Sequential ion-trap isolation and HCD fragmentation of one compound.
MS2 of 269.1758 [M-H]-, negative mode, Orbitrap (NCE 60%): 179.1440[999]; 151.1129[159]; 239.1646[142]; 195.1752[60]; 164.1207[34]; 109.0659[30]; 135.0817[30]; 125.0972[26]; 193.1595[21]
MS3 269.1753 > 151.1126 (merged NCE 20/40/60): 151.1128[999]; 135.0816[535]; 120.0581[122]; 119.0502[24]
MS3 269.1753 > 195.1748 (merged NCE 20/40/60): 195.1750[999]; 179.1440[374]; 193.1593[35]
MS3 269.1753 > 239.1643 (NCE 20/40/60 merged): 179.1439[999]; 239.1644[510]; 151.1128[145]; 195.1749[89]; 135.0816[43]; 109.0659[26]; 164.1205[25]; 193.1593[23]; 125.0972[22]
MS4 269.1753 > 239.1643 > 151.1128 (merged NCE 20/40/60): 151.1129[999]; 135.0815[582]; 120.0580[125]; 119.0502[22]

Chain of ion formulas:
C15H25O4- -(C5H10O3)-> C10H15O-
C15H25O4- -(C2H2O3)-> C13H23O-
C15H25O4- -(CH2O)-> C14H23O3- -(C4H8O2)-> C10H15O-
formula: C15H26O4
class: Prenol lipids / Monoterpenoids
smiles: CC1CCC2C(C)(C)CC(C)(CO)C2(O)C1C(=O)O
